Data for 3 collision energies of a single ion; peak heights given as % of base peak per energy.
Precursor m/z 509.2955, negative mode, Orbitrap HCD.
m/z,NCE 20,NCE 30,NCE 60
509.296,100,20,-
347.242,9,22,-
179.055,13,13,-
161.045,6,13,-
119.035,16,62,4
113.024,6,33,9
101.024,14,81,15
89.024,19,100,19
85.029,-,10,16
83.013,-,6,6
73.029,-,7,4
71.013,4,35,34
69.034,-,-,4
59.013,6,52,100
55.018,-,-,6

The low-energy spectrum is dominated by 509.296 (C24H45O11-), the high-energy spectrum by 59.013 (C2H3O2-).
Question: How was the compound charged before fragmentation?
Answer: [M-H]-
Question: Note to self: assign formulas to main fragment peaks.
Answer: 347.242 C18H35O6-; 179.055 C6H11O6-; 161.045 C6H9O5-; 119.035 C4H7O4-; 113.024 C5H5O3-; 101.024 C4H5O3-; 89.024 C3H5O3-; 85.029 C4H5O2-
Question: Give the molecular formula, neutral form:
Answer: C24H46O11
Question: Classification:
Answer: Fatty Acyls / Fatty acyl glycosides
Question: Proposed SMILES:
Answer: C1(O)C(O)C(OCCCCCCCCCCCC)OC(CO)C1OC1OC(CO)C(O)C(O)C1O
